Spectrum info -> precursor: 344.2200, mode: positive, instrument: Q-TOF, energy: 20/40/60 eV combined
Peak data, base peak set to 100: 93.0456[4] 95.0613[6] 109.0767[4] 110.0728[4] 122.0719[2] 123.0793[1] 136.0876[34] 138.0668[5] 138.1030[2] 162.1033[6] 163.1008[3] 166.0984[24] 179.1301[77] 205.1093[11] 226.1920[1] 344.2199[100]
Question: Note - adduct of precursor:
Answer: [M+H]+
Question: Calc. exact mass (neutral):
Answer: 343.2121
Question: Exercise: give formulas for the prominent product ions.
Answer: 179.1301 C9H15N4+, 166.0984 C8H12N3O+, 136.0876 C7H10N3+
Question: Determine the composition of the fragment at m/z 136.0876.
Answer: C7H10N3+
Question: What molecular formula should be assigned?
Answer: C17H25N7O
Question: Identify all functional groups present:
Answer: aniline nitrogen; urea; piperazine; pyrazole; pyrimidine
Question: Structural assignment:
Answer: CCn1nc(C)c(NC(=O)N2CCN(c3ccnc(C)n3)CC2)c1C
